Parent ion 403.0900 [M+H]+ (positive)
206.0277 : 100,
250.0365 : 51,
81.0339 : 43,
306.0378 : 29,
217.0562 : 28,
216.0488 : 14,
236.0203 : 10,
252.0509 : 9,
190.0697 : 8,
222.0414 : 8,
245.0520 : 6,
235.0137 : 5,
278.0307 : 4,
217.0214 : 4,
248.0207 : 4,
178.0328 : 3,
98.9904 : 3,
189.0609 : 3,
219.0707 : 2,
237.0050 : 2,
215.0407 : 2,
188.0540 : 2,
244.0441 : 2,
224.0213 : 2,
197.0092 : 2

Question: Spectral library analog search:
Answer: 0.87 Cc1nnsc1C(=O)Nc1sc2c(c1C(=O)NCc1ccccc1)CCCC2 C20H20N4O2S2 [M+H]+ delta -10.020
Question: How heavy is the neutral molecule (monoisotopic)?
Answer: 402.0820
Question: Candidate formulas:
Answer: C18H18N4O3S2 (+1.7 ppm), C11H16F2N4O10 (-1.8 ppm), C23H12F6 (-4.0 ppm), C15H24Cl2O8 (-5.2 ppm); 230 CHNOPSFCl formulas within 10 ppm
Question: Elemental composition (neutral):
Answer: C18H18N4O3S2
Question: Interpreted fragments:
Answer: 306.0378 C13H12N3O2S2+, 216.0488 C12H10NOS+, 206.0277 C10H8NO2S+, 190.0697 C11H12NS+, 178.0328 C9H8NOS+, 81.0339 C5H5O+
Question: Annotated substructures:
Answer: amide, furan, thiophene
Question: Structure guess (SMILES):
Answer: C1CCc2c(sc(NC(=O)c3snnc3C)c2C(=O)NCc2ccco2)C1
Question: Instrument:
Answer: Bruker timsTOF Pro 2
Question: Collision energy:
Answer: 40 eV
Question: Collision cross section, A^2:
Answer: 275.3
